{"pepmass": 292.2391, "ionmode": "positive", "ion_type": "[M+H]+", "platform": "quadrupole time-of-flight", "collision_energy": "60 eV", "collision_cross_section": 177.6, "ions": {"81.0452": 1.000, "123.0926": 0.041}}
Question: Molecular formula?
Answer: C17H29N3O
Question: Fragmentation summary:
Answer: 123.0926 C7H11N2+; 81.0452 C4H5N2+
Question: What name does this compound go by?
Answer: 4-(oxan-4-yl)-1-{[1-(propan-2-yl)-1H-pyrazol-3-yl]methyl}piperidine
Question: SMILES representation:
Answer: n1c(CN2CCC(C3CCOCC3)CC2)ccn1C(C)C
